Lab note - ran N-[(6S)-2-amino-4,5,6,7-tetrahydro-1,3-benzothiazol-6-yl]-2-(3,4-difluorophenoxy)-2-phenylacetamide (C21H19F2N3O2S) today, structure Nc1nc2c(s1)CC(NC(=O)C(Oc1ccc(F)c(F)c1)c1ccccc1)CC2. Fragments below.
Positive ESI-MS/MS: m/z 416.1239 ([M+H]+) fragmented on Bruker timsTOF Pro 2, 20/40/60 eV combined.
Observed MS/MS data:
(151.0329, 100) <C7H7N2S+>
(152.0405, 89) <C7H8N2S+>
(416.1250, 76) <C21H20F2N3O2S+>
(153.0459, 56)
(286.1010, 47) <C15H16N3OS+>
(168.0597, 29)
(167.0856, 18)
(119.0608, 14)
(244.0797, 13)
(91.0545, 10) <C7H7+>
(93.0576, 9)
(111.0266, 7)
(258.1059, 7) <C14H16N3S+>
(110.0185, 6)
(288.1033, 6)
(124.0217, 6) <C6H6NS+>
(154.0364, 5)
(126.0250, 5) <C5H6N2S+>
(109.0109, 5) <C6H5S+>
(118.0420, 4)
